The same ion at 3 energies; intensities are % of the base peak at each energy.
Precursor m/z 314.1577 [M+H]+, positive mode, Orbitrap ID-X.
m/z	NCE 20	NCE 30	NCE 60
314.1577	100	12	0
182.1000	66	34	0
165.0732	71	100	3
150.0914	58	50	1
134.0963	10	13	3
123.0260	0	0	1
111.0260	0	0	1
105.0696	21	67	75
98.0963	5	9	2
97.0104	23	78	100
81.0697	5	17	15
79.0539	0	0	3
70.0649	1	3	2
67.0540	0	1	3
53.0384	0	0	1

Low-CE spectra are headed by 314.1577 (C19H24NOS+); high-CE spectra are headed by 97.0104 (C5H5S+).
fragments: 182.1000 C10H16NS+; 165.0732 C10H13S+; 150.0914 C9H12NO+; 134.0963 C9H12N+; 105.0696 C8H9+; 97.0104 C5H5S+; 81.0697 C6H9+
formula: C19H23NOS
smiles: Cc1cccc(CC(=O)NCC2(c3ccsc3)CCCC2)c1
